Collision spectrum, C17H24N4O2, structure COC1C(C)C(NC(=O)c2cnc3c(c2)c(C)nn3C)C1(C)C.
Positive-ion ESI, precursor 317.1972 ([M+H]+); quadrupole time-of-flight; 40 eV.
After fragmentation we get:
174.0683 : 1000 <C9H8N3O+>, 191.0933 : 819 <C9H11N4O+>, 176.0827 : 818 <C9H10N3O+>, 231.1252 : 625 <C12H15N4O+>, 245.1406 : 451 <C13H17N4O+>, 202.0879 : 435,
146.0719 : 293 <C8H8N3+>, 147.0803 : 279, 148.0876 : 261 <C8H10N3+>, 164.0826 : 152, 95.0862 : 124 <C7H11+>, 204.1137 : 96
CCS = 184.8
